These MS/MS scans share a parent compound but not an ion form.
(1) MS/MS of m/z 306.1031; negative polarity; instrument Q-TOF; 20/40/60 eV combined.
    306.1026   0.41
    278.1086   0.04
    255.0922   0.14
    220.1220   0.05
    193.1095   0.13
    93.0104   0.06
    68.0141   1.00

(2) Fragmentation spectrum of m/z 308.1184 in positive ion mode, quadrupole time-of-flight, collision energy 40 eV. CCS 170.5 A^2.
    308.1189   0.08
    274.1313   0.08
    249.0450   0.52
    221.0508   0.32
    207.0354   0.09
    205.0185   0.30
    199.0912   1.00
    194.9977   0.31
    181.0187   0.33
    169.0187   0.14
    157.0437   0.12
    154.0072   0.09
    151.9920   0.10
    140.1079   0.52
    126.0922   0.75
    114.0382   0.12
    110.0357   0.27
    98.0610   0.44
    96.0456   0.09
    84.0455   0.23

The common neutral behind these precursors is 307.1104 from 306.1031 as [M-H]-; 307.1111 from 308.1184 as [M+H]+.
1. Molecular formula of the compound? C13H17N5O2S
2. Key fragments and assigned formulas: from the [M-H]- precursor, 278.1086 C12H16N5OS-, 68.0141 C3H2NO-
3. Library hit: 4-({[5-(1,2-oxazol-3-yl)-1,3,4-thiadiazol-2-yl]amino}methyl)-1-propylpyrrolidin-2-one
4. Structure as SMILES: CCCN1CC(CNc2nnc(-c3ccon3)s2)CC1=O
